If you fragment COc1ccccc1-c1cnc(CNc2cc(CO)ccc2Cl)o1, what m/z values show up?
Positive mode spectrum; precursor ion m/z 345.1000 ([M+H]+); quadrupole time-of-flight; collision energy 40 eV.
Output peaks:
strong (>30%): 91.053 105.070 135.044 153.037 164.026 191.038
medium (5-30%): 133.066 152.026 165.089 180.021 188.070 263.116 283.068 313.067 327.090
Collision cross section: 181.6
